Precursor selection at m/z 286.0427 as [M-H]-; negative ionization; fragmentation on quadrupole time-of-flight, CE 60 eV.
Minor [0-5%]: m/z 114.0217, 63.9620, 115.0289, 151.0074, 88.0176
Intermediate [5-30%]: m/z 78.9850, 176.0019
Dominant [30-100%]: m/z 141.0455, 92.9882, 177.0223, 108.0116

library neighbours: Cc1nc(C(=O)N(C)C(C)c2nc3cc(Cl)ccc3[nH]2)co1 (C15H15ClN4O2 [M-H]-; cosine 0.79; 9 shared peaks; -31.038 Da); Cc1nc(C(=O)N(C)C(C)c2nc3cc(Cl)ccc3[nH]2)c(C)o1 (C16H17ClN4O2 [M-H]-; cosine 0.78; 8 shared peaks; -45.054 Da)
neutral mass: 287.0495
formula: C11H14ClN3O2S
fragments: 177.0223 C9H6ClN2-; 141.0455 C9H5N2-; 108.0116 C2H6NO2S-
smiles: CC(c1nc2cc(Cl)ccc2[nH]1)N(C)S(C)(=O)=O
